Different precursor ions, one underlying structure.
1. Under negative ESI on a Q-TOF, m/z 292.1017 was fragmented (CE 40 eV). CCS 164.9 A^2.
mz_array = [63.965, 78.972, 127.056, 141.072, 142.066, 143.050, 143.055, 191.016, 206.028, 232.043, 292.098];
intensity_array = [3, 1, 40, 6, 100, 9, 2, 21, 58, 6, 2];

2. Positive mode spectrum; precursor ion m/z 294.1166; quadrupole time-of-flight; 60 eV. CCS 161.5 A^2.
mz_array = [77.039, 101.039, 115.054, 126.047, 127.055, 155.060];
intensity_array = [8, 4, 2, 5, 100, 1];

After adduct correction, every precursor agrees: 293.1090 from 292.1017 as [M-H]-, 293.1093 from 294.1166 as [M+H]+.
Chemical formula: C15H19NO3S
Note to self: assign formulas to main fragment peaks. from the [M-H]- precursor, 232.043 C12H10NO2S-; 206.028 C10H8NO2S-; 191.016 C10H7O2S-; 127.056 C10H7-
Elucidated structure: O=S(=O)(NC(C)C(C)CO)c1cccc2ccccc12
Assigned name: N-(4-hydroxy-3-methylbutan-2-yl)naphthalene-1-sulfonamide
